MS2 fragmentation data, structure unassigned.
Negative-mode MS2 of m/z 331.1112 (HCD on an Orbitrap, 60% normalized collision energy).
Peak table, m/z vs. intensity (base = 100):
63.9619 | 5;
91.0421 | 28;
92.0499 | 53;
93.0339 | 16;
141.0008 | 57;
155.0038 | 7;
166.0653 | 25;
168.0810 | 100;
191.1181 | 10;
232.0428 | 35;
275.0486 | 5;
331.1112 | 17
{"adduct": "[M-H]-", "formula": "C17H20N2O3S", "smiles": "CCC(C)NC(=O)c1ccccc1NS(=O)(=O)c1ccccc1", "name": "N-(sec-butyl)-2-[(phenylsulfonyl)amino]benzamide"}
